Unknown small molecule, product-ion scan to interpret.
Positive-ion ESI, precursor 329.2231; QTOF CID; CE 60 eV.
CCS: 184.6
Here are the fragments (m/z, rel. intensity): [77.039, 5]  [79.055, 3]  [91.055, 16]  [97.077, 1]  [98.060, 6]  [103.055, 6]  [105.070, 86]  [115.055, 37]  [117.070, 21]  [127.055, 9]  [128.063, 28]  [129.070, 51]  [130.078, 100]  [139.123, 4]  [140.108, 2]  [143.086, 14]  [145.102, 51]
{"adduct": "[M+H]+", "formula": "C20H28N2O2", "smiles": "Cc1cc(C)cc(C2(C(=O)NCC(C)CN3CCCC3=O)CC2)c1"}
